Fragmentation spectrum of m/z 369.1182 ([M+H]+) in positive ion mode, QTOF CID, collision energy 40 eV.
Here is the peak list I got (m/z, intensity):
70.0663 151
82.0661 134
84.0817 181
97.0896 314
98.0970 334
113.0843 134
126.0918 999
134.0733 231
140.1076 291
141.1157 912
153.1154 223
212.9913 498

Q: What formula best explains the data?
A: C17H25BrN2O2
Q: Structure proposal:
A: CNCC1CCCN(C(=O)C(C)Oc2ccc(C)cc2Br)C1
